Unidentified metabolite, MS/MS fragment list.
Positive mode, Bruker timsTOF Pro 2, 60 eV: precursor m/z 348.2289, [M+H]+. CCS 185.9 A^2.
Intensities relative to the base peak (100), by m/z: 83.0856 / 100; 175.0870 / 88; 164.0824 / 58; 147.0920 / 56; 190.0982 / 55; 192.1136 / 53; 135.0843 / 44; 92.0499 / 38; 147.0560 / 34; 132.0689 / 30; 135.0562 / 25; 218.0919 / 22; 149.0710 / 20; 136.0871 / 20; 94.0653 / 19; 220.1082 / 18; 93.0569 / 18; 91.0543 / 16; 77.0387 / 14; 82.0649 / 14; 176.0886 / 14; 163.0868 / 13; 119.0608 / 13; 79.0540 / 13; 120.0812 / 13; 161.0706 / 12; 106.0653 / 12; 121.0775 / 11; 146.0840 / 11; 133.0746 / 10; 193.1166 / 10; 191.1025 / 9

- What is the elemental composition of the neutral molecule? C19H29N3O3
- Structure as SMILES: C=C(C)C(C)(C)C(=O)N1CCC(c2nc(C)c(C(=O)OCC)[nH]2)CC1
